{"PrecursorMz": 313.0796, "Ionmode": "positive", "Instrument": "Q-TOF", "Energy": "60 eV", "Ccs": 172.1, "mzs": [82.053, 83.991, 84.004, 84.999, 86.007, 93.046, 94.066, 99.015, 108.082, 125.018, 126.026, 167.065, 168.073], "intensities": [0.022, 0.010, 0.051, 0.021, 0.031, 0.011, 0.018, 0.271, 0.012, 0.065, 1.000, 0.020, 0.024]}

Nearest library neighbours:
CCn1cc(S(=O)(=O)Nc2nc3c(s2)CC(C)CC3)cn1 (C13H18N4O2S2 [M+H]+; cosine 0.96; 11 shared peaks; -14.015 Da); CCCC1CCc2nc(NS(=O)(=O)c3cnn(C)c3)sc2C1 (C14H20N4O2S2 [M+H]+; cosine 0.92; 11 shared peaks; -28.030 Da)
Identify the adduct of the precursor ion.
[M+H]+
Determine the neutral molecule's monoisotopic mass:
312.0715
Suggest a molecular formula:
C12H16N4O2S2
Identify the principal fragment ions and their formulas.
126.026 C5H6N2S+, 125.018 C5H5N2S+, 99.015 C4H5NS+
Give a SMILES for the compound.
CC1CCc2nc(NS(=O)(=O)c3cnn(C)c3)sc2C1
